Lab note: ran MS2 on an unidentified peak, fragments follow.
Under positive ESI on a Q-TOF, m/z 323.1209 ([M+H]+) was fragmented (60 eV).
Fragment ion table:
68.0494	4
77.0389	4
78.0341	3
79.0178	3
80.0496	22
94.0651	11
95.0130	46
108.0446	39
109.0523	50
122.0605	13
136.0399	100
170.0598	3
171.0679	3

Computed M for [M+H]+: 323.1209 - 1.0073 = 322.1136
Accurate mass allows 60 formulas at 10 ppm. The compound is C16H16F2N2O3 (+2.2 ppm, 9 rings plus double bonds).
Working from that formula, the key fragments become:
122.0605 C7H8NO+, loss of C9H9F2NO2
109.0523 C6H7NO+, loss of C10H10F2NO2
108.0446 C6H6NO+, loss of C10H11F2NO2
94.0651 C6H8N+, loss of C10H9F2NO3
80.0496 C5H6N+, loss of C11H11F2NO3
77.0389 C6H5+, loss of C10H12F2N2O3; phenyl
68.0494 C4H6N+, loss of C12H11F2NO3
Structural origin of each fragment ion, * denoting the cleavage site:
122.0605 *Nc1ccc(C)c(O*)c1
109.0523 *c1ccc(=O)n(C)c1
108.0446 *c1ccc(=O)n(C)c1
Formula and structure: C16H16F2N2O3; Cc1ccc(NC(=O)c2ccc(=O)n(C)c2)cc1OCC(F)F
